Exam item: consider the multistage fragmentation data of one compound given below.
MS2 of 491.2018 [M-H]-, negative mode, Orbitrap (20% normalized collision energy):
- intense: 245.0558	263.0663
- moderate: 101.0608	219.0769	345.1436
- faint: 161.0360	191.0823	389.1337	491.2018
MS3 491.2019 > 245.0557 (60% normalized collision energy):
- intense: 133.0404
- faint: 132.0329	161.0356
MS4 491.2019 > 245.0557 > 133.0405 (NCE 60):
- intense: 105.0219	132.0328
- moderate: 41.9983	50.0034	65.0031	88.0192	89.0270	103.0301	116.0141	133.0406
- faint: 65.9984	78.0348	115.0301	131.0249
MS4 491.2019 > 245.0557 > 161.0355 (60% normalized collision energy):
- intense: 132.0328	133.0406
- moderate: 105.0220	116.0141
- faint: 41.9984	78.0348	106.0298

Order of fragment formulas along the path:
C24H31N2O9- -(C12H22O5)-> C12H9N2O4- -(C5H4O3)-> C7H5N2O-
C24H31N2O9- -(C12H22O5)-> C12H9N2O4- -(C4H4O2)-> C8H5N2O2-
Deduce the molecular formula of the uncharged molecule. C24H32N2O9. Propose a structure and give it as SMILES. CC=C(NC(=O)c1cccc(NC=O)c1O)C(=O)OC(C)C(OC(=O)C(C)CC)C(CC)C(=O)O.
